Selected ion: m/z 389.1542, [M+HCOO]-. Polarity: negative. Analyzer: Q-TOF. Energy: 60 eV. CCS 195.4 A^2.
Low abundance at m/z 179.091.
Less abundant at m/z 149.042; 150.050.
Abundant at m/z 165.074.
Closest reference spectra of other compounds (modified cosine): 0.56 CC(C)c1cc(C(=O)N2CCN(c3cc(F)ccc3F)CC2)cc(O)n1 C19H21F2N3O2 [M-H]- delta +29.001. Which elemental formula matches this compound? C19H24N2O2S. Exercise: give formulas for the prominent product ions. 165.074 C10H13S-; 150.050 C9H10S-; 149.042 C9H9S-. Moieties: amide, alcohol, thioether, benzene ring, pyridine. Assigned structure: c1cc(C(C)(C)C)ccc1SCC(=O)NC(CO)c1ccccn1.
